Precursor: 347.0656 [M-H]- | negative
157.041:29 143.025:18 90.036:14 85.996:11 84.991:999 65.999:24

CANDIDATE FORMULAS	C12H23ClFO4PS (+0.4 ppm), C17H11F3N2O3 (+2.0 ppm), C21H14FO2P (+3.8 ppm), C17H14F2N2O2S (-4.4 ppm), C11H16ClF3N2O5 (+8.3 ppm); 117 CHNOPSFCl formulas within 10 ppm
FORMULA	C17H11F3N2O3
FRAGMENTS	84.991 CF3O-
SMILES	O=C(Nc1cccc(-c2cnco2)c1)c1ccc(OC(F)(F)F)cc1
INSTRUMENT	Bruker timsTOF Pro 2
COLLISION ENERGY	60 eV
CCS	178.4
